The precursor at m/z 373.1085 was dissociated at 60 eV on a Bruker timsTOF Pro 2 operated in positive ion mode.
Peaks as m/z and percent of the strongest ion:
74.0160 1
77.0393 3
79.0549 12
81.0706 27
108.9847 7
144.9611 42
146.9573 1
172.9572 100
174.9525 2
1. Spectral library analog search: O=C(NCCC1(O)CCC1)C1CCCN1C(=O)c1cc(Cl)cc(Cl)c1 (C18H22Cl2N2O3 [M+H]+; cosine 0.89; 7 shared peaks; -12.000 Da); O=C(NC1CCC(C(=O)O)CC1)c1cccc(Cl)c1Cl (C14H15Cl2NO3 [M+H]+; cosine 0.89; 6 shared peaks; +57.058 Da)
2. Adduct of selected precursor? [M+H]+
3. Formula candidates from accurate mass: C17H22Cl2N2O3 (+1.3 ppm), C14H10F2N10O (+1.4 ppm), C15H23F3O3S2 (-7.7 ppm); 139 CHNOPSFCl formulas within 10 ppm
4. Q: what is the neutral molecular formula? C17H22Cl2N2O3
5. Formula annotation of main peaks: 172.9572 C7H3Cl2O+, 144.9611 C6H3Cl2+, 108.9847 C6H2Cl+, 81.0706 C6H9+, 79.0549 C6H7+
6. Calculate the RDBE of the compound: 7
7. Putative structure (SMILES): COC1CCC(N(C)C(=O)CNC(=O)c2ccc(Cl)c(Cl)c2)CC1
